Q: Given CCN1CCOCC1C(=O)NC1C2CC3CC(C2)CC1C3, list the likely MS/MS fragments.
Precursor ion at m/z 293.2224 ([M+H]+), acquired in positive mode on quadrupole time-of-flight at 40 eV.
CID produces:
Peak,ProductMz,Abund
1,84.0813,8
2,86.0968,2
3,114.0917,100
4,135.1174,12
5,293.2230,3
